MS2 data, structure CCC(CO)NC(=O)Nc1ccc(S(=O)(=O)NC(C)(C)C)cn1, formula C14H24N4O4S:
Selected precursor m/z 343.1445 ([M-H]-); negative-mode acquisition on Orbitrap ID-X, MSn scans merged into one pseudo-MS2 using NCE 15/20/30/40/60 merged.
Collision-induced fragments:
strong (>30%): 92.038 [C5H4N2-] 93.046 [C5H5N2-] 228.081 [C9H14N3O2S-]
medium (5-30%): 63.962 [O2S-] 66.035 [C4H4N-] 91.030 [C5H3N2-] 108.033 120.012 [C3H6NO2S-] 156.000 [C5H4N2O2S-] 343.145 [C14H23N4O4S-]
weak (<5%): 40.019 [C2H2N-] 77.965 [NO2S-] 135.036 [C4H9NO2S-] 172.019 [C5H6N3O2S-]
